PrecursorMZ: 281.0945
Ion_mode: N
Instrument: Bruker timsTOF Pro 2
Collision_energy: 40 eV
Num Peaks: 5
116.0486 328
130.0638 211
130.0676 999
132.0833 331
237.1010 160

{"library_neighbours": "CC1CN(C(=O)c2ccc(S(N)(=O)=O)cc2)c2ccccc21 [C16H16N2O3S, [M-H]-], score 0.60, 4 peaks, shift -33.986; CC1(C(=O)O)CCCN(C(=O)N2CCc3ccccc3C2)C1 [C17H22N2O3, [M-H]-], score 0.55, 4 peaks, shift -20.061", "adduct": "[M-H]-", "formula": "C16H14N2O3", "precursor_ion": "C16H13N2O3-", "smiles": "CC1Cc2ccccc2N1C(=O)c1ccc(C(=O)O)nc1"}
